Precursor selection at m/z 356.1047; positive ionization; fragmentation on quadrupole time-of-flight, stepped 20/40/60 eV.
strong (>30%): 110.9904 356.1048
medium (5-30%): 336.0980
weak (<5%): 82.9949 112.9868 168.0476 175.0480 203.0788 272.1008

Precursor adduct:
[M+H]+
Theoretical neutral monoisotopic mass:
355.0966
Any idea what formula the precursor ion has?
C16H17F3N3OS+
Annotate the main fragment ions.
336.0980 C16H16F2N3OS+; 272.1008 C12H13F3N3O+; 110.9904 C5H3OS+; 82.9949 C4H3S+
Fragment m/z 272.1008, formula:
C12H13F3N3O+
What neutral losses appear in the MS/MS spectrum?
FH (hydrogen fluoride) to 336.0980
Give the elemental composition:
C16H16F3N3OS
Degree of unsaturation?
9
Which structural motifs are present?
amide; pyridine; thiophene; trifluoromethyl
Structure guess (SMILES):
O=C(c1cccs1)N1CCCN(c2ccc(C(F)(F)F)cn2)CC1
